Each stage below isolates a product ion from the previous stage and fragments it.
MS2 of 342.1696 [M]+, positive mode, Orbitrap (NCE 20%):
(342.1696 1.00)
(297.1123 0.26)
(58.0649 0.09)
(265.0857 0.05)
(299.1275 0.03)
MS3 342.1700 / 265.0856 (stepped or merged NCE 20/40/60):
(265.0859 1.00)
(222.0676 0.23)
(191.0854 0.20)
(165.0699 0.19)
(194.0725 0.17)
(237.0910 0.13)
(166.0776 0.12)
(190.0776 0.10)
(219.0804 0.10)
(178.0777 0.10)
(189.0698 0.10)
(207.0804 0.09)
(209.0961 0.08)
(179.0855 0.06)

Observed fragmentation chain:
C20H24NO4+, minus C3H11NO gives C17H13O3+
Q: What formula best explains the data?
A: C20H24NO4+
Q: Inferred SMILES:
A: COc1ccc2c(c1O)-c1c(O)c(OC)cc3c1C(C2)[N+](C)(C)CC3
Q: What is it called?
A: Magnoflorine
